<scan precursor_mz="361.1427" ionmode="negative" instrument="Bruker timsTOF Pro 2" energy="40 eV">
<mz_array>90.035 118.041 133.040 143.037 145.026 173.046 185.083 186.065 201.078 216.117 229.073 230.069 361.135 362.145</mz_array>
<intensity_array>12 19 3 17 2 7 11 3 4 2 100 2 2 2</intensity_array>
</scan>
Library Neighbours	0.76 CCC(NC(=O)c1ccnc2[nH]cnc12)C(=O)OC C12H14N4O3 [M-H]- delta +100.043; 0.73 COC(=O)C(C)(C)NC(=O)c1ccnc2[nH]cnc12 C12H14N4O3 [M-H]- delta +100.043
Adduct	[M-H]-
Formula	C19H18N6O2
Fragments	229.073 C11H9N4O2-, 143.037 C7H3N4-, 118.041 C6H4N3-
Smiles	N#CCc1ccc(NC(=O)CCCNC(=O)c2ccc3[nH]nnc3c2)cc1
